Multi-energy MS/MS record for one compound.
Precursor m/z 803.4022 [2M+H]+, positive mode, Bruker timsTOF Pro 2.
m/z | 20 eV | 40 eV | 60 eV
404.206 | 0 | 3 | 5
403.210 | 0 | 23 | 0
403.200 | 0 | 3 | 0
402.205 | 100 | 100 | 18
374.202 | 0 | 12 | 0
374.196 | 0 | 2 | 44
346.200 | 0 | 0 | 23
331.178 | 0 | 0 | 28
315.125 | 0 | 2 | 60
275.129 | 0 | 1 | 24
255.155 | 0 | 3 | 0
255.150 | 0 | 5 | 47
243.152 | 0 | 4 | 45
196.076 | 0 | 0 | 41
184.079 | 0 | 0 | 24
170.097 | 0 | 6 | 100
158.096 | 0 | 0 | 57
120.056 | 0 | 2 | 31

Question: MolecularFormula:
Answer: C22H23N7O
Question: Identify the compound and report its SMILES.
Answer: CCCNC(=O)c1nnn(-c2cccc3c2CCN(c2ncccc2C#N)C3)c1C
